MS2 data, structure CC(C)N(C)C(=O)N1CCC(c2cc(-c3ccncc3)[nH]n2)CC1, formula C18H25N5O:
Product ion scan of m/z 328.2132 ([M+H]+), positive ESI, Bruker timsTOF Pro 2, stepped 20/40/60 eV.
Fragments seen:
m/z 328.2153, Int. 100;
m/z 255.1254, Int. 78;
m/z 185.0955, Int. 16;
m/z 184.0877, Int. 10;
m/z 172.0877, Int. 8;
m/z 227.1298, Int. 6;
m/z 105.0457, Int. 5;
m/z 229.1458, Int. 4
CCS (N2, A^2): 189.2
